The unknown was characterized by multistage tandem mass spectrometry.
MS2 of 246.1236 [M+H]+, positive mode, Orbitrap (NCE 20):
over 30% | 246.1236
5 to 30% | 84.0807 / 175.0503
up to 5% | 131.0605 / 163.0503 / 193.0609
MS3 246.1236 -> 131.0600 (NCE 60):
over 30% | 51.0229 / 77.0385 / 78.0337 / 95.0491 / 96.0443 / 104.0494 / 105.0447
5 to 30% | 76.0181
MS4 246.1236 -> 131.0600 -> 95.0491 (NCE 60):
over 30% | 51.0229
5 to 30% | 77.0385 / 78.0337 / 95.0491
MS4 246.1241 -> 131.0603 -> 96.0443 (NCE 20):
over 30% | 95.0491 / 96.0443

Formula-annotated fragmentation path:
C13H16N3O2+ -(C5H9NO2)-> C8H7N2+
formula: C13H15N3O2
smiles: C1CCCN1Cc1cn2cccc(C(=O)O)c2n1
